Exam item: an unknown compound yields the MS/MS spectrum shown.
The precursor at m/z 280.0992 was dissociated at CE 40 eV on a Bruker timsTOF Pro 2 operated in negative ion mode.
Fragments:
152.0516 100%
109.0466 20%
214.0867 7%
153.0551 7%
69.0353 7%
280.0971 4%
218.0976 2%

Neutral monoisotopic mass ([M-H]-): 280.0992 + 1.0073 = 281.1065 Da
Formula: C14H16FNO4, +0.5 ppm, RDBE 7 (one of 26 candidates at 10 ppm).
Assign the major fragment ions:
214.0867 C13H12NO2-, loss of CH3FO2
152.0516 C8H7FNO-, loss of C6H8O3
109.0466 C7H6F-, loss of C7H9NO4
69.0353 C4H5O-, loss of C10H10FNO3
Cleaved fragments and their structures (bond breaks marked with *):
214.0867 *c1ccc(C(=O)N2CCC(*)(O)CC2)c(C)c1
152.0516 *N(*)C(=O)c1ccc(F)cc1C
109.0466 *c1ccc(F)cc1C
Annotated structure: 1-(4-fluoro-2-methylbenzoyl)-4-hydroxypiperidine-4-carboxylic acid (C14H16FNO4), Cc1cc(F)ccc1C(=O)N1CCC(O)(C(=O)O)CC1
